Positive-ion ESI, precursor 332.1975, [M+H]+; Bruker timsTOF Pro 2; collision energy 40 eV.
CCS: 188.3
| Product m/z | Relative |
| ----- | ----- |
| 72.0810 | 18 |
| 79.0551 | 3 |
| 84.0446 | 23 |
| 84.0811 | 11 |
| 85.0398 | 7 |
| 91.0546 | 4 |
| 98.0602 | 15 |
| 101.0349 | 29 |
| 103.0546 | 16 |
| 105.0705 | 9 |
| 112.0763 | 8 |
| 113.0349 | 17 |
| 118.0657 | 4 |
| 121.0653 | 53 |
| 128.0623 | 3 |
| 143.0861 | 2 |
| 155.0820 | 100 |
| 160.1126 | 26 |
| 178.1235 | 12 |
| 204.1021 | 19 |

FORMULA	C18H25N3O3
RDBE	8
SMILES	CC1CN(C(=O)NCC(=O)N2CCCC2)CC(c2ccccc2)O1
